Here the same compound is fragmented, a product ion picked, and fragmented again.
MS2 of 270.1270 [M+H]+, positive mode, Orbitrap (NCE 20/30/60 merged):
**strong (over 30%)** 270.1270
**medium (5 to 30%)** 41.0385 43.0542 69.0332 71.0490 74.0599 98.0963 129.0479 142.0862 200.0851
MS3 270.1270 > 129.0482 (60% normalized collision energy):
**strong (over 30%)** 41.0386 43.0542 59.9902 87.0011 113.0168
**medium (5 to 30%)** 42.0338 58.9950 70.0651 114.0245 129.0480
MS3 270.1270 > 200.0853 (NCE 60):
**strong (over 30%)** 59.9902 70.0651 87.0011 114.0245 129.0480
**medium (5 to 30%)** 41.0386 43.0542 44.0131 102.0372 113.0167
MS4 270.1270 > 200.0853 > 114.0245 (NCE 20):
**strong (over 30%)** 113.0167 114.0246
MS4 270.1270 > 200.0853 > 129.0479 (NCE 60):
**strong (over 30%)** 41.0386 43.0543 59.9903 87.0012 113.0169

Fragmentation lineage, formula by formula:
C12H20N3O2S+ -(C7H11NO2)-> C5H9N2S+
C12H20N3O2S+ -(C4H6O)-> C8H14N3OS+ -(C4H8NO)-> C4H6N2S+
C12H20N3O2S+ -(C4H6O)-> C8H14N3OS+ -(C3H5NO)-> C5H9N2S+
Elemental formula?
C12H19N3O2S
Translate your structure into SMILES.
CCN(C(=O)c1nnc(C(C)C)s1)C1CCOC1
